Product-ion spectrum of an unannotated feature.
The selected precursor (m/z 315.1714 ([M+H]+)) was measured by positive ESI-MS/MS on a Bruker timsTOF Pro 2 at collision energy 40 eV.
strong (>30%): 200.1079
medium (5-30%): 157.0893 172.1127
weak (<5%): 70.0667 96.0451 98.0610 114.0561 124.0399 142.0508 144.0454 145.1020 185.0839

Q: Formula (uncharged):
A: C18H22N2O3
Q: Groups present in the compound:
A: carboxylic acid, amide, benzene ring, indole, pyrrolidine
Q: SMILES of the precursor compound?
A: CC(C)(C)c1ccc2cc(C(=O)N3CCC(C(=O)O)C3)[nH]c2c1
